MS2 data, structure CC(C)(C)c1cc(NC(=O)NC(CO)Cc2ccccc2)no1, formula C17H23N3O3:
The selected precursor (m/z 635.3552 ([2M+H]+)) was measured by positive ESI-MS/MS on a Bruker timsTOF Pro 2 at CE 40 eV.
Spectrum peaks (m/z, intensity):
strong: m/z 318.1811 [C17H24N3O3+]
medium: m/z 184.1077 [C8H14N3O2+]	167.0824 [C8H11N2O2+]	152.1073 [C9H14NO+]	141.1026 [C7H13N2O+]
weak: m/z 196.1085 [C9H14N3O2+]	134.0953 [C9H12N+]
Collision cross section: 258.5
